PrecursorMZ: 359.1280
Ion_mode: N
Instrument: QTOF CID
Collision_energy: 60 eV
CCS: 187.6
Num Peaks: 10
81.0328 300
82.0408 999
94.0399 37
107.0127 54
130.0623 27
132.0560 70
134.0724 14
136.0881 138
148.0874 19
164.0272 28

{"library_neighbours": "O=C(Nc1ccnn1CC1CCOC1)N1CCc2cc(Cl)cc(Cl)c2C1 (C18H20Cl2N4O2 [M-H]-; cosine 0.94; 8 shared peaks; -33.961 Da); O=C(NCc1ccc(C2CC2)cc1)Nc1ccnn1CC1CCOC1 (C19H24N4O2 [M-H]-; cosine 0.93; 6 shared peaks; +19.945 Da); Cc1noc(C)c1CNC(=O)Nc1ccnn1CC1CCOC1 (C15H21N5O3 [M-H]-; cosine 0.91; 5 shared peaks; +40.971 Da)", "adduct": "[M-H]-", "formula": "C18H21ClN4O2", "fragments": "136.0881 C7H10N3-, 132.0560 C7H6N3-, 94.0399 C4H4N3-, 82.0408 C3H4N3-", "groups": "urea; benzene ring; pyrazole; aryl chloride", "smiles": "O=C(Nc1ccnn1CC1CCOC1)N1CCc2c(Cl)cccc2C1"}
